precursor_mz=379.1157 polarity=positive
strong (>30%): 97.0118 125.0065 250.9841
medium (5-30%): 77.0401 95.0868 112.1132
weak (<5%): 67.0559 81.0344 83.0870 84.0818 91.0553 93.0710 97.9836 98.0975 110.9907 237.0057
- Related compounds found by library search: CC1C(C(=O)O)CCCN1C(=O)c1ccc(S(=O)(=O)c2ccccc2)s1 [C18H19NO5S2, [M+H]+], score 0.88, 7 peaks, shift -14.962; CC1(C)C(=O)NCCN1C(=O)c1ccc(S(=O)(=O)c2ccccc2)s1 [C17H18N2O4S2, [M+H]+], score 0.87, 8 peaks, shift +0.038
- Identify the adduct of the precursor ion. [M+H]+
- Top-ranked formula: C18H22N2O3S2
- What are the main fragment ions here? 250.9841 C11H7O3S2+, 125.0065 C6H5OS+, 112.1132 C7H14N+, 98.0975 C6H12N+, 97.0118 C5H5S+, 95.0868 C7H11+, 77.0401 C6H5+
- What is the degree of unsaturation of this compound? 9
- Structural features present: amide, sulfone, primary amine, benzene ring, piperidine, thiophene
- Resolved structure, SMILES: C1(CN)C(C)CCCN1C(=O)c1ccc(S(=O)(=O)c2ccccc2)s1
- Instrument: Bruker timsTOF Pro 2
- Which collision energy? 60 eV
- Collision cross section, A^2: 198.6
